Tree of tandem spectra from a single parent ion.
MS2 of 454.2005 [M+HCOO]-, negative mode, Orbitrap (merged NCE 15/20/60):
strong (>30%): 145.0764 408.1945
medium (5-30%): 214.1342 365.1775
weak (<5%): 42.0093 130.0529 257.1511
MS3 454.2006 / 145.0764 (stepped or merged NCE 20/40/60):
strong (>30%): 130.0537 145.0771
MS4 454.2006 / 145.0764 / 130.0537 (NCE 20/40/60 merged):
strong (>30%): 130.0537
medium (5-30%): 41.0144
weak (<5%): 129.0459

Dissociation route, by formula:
C22H25FN7O3-, minus C13H16FN5O3 gives C9H9N2-, minus CH3 gives C8H6N2-
1. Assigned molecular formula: C21H24FN7O
2. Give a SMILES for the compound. CCc1cccc(-n2nnnc2N2CCN(C(=O)Nc3ccc(C)c(F)c3)CC2)c1
3. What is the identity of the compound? 4-[1-(3-ETHYLPHENYL)-1H-1,2,3,4-TETRAZOL-5-YL]-N-(3-FLUORO-4-METHYLPHENYL)PIPERAZINE-1-CARBOXAMIDE
